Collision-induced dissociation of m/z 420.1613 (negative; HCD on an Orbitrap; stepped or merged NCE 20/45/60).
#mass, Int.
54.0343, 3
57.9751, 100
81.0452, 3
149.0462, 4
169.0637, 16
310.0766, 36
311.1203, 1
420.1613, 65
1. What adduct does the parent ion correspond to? [M-H]-
2. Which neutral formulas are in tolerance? C21H23N7OS (+0.2 ppm), C20H27N3O5S (+3.4 ppm), C22H25F2NO5 (-3.6 ppm), C18H29F2N3O2S2 (+3.9 ppm); 72 CHNOPSFCl formulas within 5 ppm
3. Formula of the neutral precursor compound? C21H23N7OS
4. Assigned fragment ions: 310.0766 C15H12N5OS-
5. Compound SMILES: Cc1cccc(-c2nc3sc(N4CCCCC4)nn3c2NC(=O)c2ccnn2C)c1
